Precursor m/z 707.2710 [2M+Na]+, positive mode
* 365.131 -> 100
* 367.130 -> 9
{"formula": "C19H22N2O2S", "instrument": "Bruker timsTOF Pro 2", "collision_energy": "20/40/60 eV combined", "ccs": "281.6"}
